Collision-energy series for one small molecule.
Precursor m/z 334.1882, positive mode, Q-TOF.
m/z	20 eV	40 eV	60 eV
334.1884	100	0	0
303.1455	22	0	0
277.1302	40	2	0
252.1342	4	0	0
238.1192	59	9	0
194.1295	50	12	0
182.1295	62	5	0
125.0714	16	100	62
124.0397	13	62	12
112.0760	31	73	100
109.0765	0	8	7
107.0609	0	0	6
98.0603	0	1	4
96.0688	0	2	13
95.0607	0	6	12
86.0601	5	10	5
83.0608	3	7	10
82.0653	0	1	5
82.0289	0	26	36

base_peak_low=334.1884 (C16H24N5O3+); base_peak_high=112.0760 (C6H10NO+)
1. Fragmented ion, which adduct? [M+H]+
2. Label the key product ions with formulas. 303.1455 C15H19N4O3+, 277.1302 C13H17N4O3+, 238.1192 C11H16N3O3+, 194.1295 C10H16N3O+, 182.1295 C9H16N3O+, 125.0714 C6H9N2O+, 124.0397 C6H6NO2+, 112.0760 C6H10NO+
3. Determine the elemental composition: C16H23N5O3
4. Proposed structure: Cc1noc(C)c1C(=O)NCC1OCCN(C)C1c1ccnn1C
